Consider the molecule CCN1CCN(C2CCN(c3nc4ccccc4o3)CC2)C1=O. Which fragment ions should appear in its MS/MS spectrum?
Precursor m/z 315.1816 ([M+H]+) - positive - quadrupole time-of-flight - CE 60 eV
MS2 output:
77.0388 149
93.0336 81
119.0369 99
120.0444 91
133.0514 82
147.0558 999
153.1025 77
173.0715 185
